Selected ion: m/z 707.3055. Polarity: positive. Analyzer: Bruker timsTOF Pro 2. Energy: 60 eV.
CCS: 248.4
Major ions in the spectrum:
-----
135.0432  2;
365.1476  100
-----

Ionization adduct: [2M+Na]+. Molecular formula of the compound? C19H22N2O4. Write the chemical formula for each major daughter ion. 365.1476 C19H22N2NaO4+. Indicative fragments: 135.0432 = methylenedioxybenzyl or methoxybenzoyl. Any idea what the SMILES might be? COc1ccccc1C(=O)N1CCCN(C(=O)c2occc2C)CC1. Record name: 1-(2-methoxybenzoyl)-4-(3-methylfuran-2-carbonyl)-1,4-diazepane.
